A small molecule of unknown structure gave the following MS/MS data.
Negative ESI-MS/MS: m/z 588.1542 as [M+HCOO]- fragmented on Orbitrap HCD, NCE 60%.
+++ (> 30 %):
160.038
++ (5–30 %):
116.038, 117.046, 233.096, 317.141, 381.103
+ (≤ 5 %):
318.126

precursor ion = C27H25F3N5O5S-
formula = C26H24F3N5O3S
groups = sulfonamide; urea; benzene ring; pyrazole; trifluoromethyl
smiles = c1cccc(-c2cc(CCCNC(=O)Nc3ccc(C(F)(F)F)cc3)nn2-c2ccc(S(N)(=O)=O)cc2)c1
name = PTUPB
